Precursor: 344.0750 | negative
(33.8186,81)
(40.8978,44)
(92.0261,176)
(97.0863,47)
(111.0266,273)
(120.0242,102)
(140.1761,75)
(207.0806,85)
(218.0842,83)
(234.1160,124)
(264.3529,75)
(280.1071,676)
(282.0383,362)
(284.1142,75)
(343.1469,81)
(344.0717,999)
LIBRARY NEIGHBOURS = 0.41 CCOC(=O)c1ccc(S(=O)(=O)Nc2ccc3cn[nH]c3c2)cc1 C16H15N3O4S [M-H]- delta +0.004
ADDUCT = [M-H]-
FORMULA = C15H14F3NO5
GROUPS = ester, amide, alcohol, methoxy, benzene ring, trifluoromethyl
SMILES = COC(=O)C(CO)NC(=O)C1=Cc2ccccc2OC1C(F)(F)F
INSTRUMENT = Bruker timsTOF Pro 2
COLLISION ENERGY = 20/40/60 eV combined
CCS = 182.3
